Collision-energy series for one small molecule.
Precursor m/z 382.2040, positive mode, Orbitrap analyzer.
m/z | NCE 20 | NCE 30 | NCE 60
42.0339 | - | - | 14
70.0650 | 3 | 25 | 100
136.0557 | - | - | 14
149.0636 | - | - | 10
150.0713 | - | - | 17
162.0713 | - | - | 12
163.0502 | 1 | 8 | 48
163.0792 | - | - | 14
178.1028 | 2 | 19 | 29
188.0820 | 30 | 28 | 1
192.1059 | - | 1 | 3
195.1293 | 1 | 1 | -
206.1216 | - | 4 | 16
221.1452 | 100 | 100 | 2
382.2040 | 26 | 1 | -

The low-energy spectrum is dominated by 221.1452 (C13H18FN2+), the high-energy spectrum by 70.0650 (C4H8N+).
Give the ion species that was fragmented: [M+H]+
MS2 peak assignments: 221.1452 C13H18FN2+, 206.1216 C12H15FN2+, 188.0820 C10H10N3O+, 178.1028 C11H13FN+, 163.0792 C10H10FN+, 162.0713 C10H9FN+, 150.0713 C9H9FN+, 136.0557 C8H7FN+
What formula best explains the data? C21H24FN5O
Structure, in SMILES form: CC(NC(=O)c1cn2ccccc2n1)c1cc(F)ccc1N1CCN(C)CC1
